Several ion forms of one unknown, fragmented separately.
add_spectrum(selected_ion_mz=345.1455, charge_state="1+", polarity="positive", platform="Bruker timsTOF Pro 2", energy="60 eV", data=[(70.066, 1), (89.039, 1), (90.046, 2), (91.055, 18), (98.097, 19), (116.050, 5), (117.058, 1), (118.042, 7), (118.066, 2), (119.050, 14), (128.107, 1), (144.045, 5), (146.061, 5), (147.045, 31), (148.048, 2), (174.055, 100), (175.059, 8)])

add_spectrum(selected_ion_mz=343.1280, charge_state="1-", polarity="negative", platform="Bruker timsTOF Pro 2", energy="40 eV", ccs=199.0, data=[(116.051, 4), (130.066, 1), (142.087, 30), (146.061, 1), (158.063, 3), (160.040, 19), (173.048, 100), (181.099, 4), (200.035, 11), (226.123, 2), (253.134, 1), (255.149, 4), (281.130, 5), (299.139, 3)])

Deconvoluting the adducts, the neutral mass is 344.1382 from 345.1455 as [M+H]+, 344.1353 from 343.1280 as [M-H]-.
Formula: C18H20N2O5. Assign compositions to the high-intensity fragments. from the [M-H]- precursor, 281.130 C17H17N2O2-; 200.035 C11H6NO3-; 173.048 C10H7NO2-; 160.040 C9H6NO2-; 142.087 C7H12NO2-. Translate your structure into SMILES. N1(CC(=O)N2CCCC(C)C2C(=O)O)C(=O)c2ccc(C)cc2C1=O.
